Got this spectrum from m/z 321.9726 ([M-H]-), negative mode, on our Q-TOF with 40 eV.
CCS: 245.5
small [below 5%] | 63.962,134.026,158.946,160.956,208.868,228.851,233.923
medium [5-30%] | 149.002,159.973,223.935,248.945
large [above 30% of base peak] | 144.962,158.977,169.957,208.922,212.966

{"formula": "C11H11Cl2NO4S", "smiles": "O=C(O)CC1(NS(=O)(=O)c2ccc(Cl)c(Cl)c2)CC1", "name": "2-[1-(3,4-dichlorobenzenesulfonamido)cyclopropyl]acetic acid"}
